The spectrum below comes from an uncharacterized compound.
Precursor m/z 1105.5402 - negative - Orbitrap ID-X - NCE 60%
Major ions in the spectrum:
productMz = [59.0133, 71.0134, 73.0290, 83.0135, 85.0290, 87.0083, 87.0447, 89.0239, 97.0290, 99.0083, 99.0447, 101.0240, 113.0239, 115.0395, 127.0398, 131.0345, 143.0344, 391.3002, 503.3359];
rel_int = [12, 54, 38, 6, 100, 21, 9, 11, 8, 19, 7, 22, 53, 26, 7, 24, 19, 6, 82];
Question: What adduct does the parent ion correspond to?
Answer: [M+HCOO]-
Question: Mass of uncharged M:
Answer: 1060.5454
Question: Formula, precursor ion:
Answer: C53H85O24-
Question: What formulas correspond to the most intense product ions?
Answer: 503.3359 C30H47O6-; 85.0290 C4H5O2-; 71.0134 C3H3O2-
Question: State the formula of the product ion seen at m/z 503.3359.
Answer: C30H47O6-
Question: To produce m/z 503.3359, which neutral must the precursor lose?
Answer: C23H38O18
Question: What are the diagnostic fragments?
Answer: 113.0239 = hexuronic-acid or hexose ring fragment, 59.0133 = acetate or sugar cross-ring ion
Question: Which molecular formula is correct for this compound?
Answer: C52H84O22
Question: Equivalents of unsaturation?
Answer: 11
Question: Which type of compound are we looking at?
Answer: Prenol lipids / Triterpenoids
Question: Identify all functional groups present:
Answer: ester, alcohol, glycoside
Question: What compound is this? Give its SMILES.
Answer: CC1OC(OC2C(O)COC(OC3C(C)OC(OC4C(OC(=O)C56CCC(C)(C)CC5C5=CCC7C8(C)CC(O)C(O)C(C)(CO)C8C(O)CC7(C)C5(C)CC6)OCC(O)C4O)C(O)C3O)C2O)C(O)C(O)C1O
